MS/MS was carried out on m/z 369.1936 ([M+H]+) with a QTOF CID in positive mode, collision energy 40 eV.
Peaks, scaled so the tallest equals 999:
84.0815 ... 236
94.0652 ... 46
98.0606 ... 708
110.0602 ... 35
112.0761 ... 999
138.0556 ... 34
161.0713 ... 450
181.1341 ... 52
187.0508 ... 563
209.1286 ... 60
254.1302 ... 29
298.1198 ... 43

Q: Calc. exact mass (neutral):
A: 368.1848
Q: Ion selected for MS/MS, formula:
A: C20H25N4O3+
Q: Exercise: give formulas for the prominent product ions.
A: 187.0508 C10H7N2O2+, 112.0761 C6H10NO+, 98.0606 C5H8NO+
Q: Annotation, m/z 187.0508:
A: C10H7N2O2+
Q: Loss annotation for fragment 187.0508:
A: C10H18N2O
Q: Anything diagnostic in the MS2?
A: 84.0815 = tetrahydropyridinium (piperidine type)
Q: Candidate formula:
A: C20H24N4O3
Q: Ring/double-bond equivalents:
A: 11
Q: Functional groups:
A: amide; urea; benzene ring; piperidine; pyrrolidine
Q: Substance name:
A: N-(4-phenyl-1,3-oxazol-2-yl)-1-(pyrrolidine-1-carbonyl)piperidine-4-carboxamide
Q: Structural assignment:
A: O=C(Nc1nc(-c2ccccc2)co1)C1CCN(C(=O)N2CCCC2)CC1
